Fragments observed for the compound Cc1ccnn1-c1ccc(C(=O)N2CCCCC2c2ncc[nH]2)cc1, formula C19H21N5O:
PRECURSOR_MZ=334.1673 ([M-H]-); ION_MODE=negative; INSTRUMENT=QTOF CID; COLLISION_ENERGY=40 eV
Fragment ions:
93.0464 <2> C5H5N2-
106.0544 <3> C6H6N2-
117.0465 <74> C7H5N2-
119.0613 <2> C7H7N2-
121.0767 <2> C7H9N2-
131.0602 <8> C8H7N2-
133.0772 <100> C8H9N2-
142.0515 <5> C9H6N2-
157.0760 <42> C10H9N2-
200.0828 <16> C11H10N3O-
CCS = 189.8
